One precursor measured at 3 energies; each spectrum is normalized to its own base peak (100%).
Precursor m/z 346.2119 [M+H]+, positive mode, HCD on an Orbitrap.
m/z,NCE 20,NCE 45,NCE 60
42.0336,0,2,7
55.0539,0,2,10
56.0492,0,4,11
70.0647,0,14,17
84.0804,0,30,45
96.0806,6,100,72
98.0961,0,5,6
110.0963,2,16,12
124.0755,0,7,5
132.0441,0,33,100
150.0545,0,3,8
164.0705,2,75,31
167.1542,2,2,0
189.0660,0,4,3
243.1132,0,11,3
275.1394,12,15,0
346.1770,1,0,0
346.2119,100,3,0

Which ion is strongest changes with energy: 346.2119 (C19H28N3O3+) at the low end, 132.0441 (C8H6NO+) at the high end.
Note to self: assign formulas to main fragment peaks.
275.1394 C15H19N2O3+; 243.1132 C14H15N2O2+; 164.0705 C9H10NO2+; 132.0441 C8H6NO+; 110.0963 C7H12N+; 96.0806 C6H10N+; 84.0804 C5H10N+; 70.0647 C4H8N+
Chemical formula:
C19H27N3O3
Tentative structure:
COC(=O)c1ccccc1NC(=O)CN1CCC(N2CCCC2)CC1
Compound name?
methyl 2-({[4-(1-pyrrolidinyl)-1-piperidinyl]acetyl}amino)benzoate
